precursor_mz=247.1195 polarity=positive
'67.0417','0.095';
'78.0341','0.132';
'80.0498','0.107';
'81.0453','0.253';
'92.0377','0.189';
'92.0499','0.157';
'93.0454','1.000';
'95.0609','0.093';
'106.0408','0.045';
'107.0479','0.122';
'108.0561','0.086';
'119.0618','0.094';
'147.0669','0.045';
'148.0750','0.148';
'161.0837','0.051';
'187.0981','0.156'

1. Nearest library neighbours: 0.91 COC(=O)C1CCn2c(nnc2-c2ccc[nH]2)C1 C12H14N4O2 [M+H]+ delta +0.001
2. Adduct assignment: [M+H]+
3. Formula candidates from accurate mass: C7H17F3N4S (-1.5 ppm), C12H14N4O2 (+2.2 ppm), C7H15ClN8 (+5.7 ppm); 11 CHNOPSFCl formulas within 10 ppm
4. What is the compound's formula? C12H14N4O2
5. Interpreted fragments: 187.0981 C10H11N4+, 161.0837 C8H9N4+, 147.0669 C7H7N4+, 108.0561 C5H6N3+, 106.0408 C5H4N3+, 93.0454 C5H5N2+, 92.0377 C5H4N2+, 67.0417 C4H5N+
6. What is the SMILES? COC(=O)C1CCc2nnc(-c3ccc[nH]3)n2C1
7. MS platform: Bruker timsTOF Pro 2
8. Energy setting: 60 eV
9. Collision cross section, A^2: 152.5
